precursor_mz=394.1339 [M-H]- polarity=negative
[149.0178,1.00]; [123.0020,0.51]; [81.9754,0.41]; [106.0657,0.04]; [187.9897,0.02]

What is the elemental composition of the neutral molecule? C20H21N5O2S. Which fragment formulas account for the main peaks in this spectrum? 149.0178 C7H5N2S-, 106.0657 C7H8N-. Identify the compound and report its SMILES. Cc1cccc(NC(=O)N2CCN(C(=O)c3cnc4snc(C)c4c3)CC2)c1. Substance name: 4-{3-methyl-[1,2]thiazolo[5,4-b]pyridine-5-carbonyl}-N-(3-methylphenyl)piperazine-1-carboxamide. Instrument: Bruker timsTOF Pro 2. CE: 60 eV. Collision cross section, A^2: 208.9.
